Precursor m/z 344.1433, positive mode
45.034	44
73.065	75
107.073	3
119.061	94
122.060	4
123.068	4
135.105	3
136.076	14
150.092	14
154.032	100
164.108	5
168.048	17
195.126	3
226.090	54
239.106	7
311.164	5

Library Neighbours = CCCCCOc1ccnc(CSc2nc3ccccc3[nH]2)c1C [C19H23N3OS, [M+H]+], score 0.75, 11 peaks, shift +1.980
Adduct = [M+H]+
Candidate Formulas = C18H21N3O2S (+1.7 ppm), C15H19F6NO (-3.1 ppm), C16H23FNO4P (+3.4 ppm), C10H25N5O4S2 (+3.6 ppm); 28 CHNOPSFCl formulas within 5 ppm
Formula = C18H21N3O2S
Fragments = 226.090 C11H16NO2S+; 168.048 C8H10NOS+; 154.032 C7H8NOS+; 150.092 C9H12NO+; 136.076 C8H10NO+; 119.061 C7H7N2+; 73.065 C4H9O+; 45.034 C2H5O+
Rdbe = 10
Class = Organoheterocyclic compounds > Benzimidazoles
Groups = methoxy; thioether; benzene ring; pyridine; imidazole
Smiles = COCCCOc1ccnc(CSc2nc3ccccc3[nH]2)c1C
Instrument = Orbitrap ID-X
Collision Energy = NCE 45
